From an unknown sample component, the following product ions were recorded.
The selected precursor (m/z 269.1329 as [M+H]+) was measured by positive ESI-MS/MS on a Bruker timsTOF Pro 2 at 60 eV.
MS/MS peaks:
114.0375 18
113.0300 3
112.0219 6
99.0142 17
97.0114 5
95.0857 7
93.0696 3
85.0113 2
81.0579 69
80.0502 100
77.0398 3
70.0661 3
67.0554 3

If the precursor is [M+H]+, then M = 269.1329 - 1.0073 = 268.1256 Da.
Mass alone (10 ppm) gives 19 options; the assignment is C13H20N2O2S, error +4.0 ppm, RDBE 5.
Observed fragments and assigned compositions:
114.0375 C5H8NS+, loss of C8H13NO2
112.0219 C5H6NS+, loss of C8H15NO2
99.0142 C4H5NS+, loss of C9H16NO2
97.0114 C5H5S+, loss of C8H16N2O2
95.0857 C7H11+, loss of C6H10N2O2S
81.0579 C5H7N+, loss of C8H14NO2S
80.0502 C5H6N+, loss of C8H15NO2S
67.0554 C5H7+, loss of C8H14N2O2S
Cleaved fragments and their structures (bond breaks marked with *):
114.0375 *Nc1ccc(C)s1
112.0219 *Nc1ccc(C)s1
99.0142 *Nc1ccc(*)s1
97.0114 *c1ccc(C)s1
Structure: Cc1ccc(NC(=O)NCC2CCCCC2O)s1 (C13H20N2O2S).
